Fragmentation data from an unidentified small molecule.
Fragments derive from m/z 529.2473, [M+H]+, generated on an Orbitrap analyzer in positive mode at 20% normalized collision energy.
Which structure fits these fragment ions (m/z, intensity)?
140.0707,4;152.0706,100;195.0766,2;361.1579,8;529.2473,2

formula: C27H36N4O5S
smiles: CCS(=O)(=O)N1CCC(C(C)n2c(C)c(C(=O)NCc3c(OC)cc(C)[nH]c3=O)c3ccccc32)CC1
